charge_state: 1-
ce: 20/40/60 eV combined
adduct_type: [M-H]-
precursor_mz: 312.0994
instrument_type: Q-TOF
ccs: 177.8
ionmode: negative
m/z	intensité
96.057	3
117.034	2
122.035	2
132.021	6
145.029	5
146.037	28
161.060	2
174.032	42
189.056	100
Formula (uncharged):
C16H15N3O4
In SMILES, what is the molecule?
COc1ccc2c(CC(=O)NCc3cc[nH]n3)cc(=O)oc2c1
